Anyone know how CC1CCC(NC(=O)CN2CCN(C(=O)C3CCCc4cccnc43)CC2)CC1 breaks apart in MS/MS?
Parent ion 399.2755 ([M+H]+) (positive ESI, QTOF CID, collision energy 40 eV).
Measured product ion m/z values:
peaks = [(132.0815, 100), (99.0924, 94), (240.2080, 84), (160.0765, 82), (203.1189, 40), (258.1608, 25), (229.1342, 12), (399.2769, 10), (117.0582, 8)]
